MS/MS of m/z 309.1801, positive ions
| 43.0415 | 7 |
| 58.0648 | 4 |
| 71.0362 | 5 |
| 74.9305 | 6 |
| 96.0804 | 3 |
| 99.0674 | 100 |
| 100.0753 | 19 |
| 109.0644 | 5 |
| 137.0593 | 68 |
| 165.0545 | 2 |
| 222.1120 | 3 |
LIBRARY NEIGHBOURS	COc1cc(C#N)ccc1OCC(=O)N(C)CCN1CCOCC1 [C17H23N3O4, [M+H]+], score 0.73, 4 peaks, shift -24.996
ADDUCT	[M+H]+
FORMULA	C16H24N2O4
FRAGMENTS	137.0593 C8H9O2+, 100.0753 C5H10NO+, 99.0674 C5H9NO+
SMILES	C(Oc1ccc(OC)cc1)C(=O)NCCCN1CCOCC1
INSTRUMENT	Orbitrap ID-X
COLLISION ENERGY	60% (normalized)
